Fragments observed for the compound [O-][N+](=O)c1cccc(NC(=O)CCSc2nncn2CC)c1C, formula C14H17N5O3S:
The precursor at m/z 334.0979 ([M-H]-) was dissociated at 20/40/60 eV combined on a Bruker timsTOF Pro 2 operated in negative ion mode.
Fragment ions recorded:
96.057 ... 287 [C4H6N3-]; 98.990 ... 24; 99.998 ... 56 [C2H2N3S-]; 128.029 ... 1000 [C4H6N3S-]; 334.099 ... 147 [C14H16N5O3S-]
Collision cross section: 180.0
